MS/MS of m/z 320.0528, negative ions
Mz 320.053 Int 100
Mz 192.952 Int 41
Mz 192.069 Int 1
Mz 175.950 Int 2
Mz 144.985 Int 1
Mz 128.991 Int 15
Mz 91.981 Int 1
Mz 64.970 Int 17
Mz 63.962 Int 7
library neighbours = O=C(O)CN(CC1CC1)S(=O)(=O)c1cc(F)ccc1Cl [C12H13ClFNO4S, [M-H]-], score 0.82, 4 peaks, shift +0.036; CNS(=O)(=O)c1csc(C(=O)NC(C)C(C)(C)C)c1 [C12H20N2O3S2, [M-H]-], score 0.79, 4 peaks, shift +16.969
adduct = [M-H]-
neutral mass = 321.0602
formula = C13H17ClFNO3S
smiles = C(NS(=O)(=O)c1ccc(F)c(Cl)c1)C1(C)CCOCC1
name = 3-CHLORO-4-FLUORO-N-[(4-METHYLOXAN-4-YL)METHYL]BENZENE-1-SULFONAMIDE
instrument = Orbitrap ID-X
collision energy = stepped or merged NCE 20/60
